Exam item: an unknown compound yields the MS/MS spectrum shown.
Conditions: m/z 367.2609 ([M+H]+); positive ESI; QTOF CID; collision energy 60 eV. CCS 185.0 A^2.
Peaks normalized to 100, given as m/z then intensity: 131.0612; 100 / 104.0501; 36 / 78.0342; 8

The [M+H]+ assignment implies a neutral mass of 367.2609 - 1.0073 = 366.2536 Da.
Of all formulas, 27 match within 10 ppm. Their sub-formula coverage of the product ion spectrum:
C21H30N6 +1.2 ppm, 100%
C18H31FN6O -2.0 ppm, 100%
C18H34N6S -8.0 ppm, 100%
C21H35FN2S +8.5 ppm, 100%
Coverage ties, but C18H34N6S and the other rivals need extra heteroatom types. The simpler C21H30N6 is right (+1.2 ppm; RDBE 10).
Fragment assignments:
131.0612 C8H7N2+, loss of C13H24N4
104.0501 C7H6N+, loss of C14H25N5
78.0342 C5H4N+, loss of C16H27N5
The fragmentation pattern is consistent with CCN1CCCC(CN(C)Cc2cnn3ccccc23)C1c1cnn(C)c1, formula C21H30N6.
